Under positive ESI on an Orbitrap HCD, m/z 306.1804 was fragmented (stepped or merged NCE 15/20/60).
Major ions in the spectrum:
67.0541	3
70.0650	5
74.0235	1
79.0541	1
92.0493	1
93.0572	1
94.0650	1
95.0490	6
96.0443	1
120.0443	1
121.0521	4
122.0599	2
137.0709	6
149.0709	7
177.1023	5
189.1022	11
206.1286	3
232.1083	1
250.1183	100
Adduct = [M+H]+
Precursor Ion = C16H24N3O3+
Formula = C16H23N3O3
Groups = carbamate
Smiles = CC(C)(C)OC(=O)N1CC(Cn2nc(C3CC3)ccc2=O)C1
